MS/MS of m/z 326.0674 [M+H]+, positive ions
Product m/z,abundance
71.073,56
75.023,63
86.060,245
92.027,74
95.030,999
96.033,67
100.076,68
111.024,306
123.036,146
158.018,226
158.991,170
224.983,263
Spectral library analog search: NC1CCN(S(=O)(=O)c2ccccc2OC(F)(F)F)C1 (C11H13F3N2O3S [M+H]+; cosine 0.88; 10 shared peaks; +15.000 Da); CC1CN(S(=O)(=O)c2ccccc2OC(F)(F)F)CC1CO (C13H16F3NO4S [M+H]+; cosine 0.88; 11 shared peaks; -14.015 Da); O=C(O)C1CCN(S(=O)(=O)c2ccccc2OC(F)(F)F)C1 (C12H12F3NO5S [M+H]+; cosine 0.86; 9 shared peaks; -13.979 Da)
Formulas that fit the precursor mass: C12H14F3NO4S (+1.7 ppm), C8H13F2N7OS2 (+3.1 ppm), C14H16Cl2F3N (-3.3 ppm); 79 CHNOPSFCl formulas within 10 ppm
Elemental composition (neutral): C12H14F3NO4S
Which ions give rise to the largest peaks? 224.983 C7H4F3O3S+, 123.036 C3H9NO2S+, 100.076 C5H10NO+, 86.060 C4H8NO+, 75.023 C6H3+
What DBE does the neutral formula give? 5
SMILES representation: CC1COCCN1S(=O)(=O)c1ccccc1OC(F)(F)F
MS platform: Bruker timsTOF Pro 2
CE: 40 eV
Collision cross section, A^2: 154.6
